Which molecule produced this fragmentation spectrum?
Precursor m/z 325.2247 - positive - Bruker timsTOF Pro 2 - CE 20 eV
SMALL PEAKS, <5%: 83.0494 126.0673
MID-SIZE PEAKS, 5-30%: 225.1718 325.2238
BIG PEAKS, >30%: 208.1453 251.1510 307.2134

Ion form [M+H]+; neutral M computed as 325.2247 - 1.0073 = 324.2174.
Tolerance 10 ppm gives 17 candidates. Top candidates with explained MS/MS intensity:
C13H29FN4O4 +0.4 ppm, 100%
C14H33N2O4P -1.1 ppm, 100%
C16H28N4O3 +4.0 ppm, 100%
C10H29N8O2P +7.1 ppm, 100%
Rather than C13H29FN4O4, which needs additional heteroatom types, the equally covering C16H28N4O3 is selected (+4.0 ppm, RDBE 5).
Fragment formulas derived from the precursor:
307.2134 C16H27N4O2+, loss of water (H2O)
251.1510 C12H19N4O2+, loss of C4H10O
225.1718 C11H21N4O+, loss of C5H8O2
208.1453 C11H18N3O+, loss of C5H11NO2
Assigned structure Cn1nc(CC2CCCCC2NC(=O)CC(C)(C)O)n(C)c1=O; molecular formula C16H28N4O3.
